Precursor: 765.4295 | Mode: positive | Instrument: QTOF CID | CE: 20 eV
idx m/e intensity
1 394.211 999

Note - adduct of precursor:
[2M+Na]+
Formula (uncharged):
C21H29N3O3
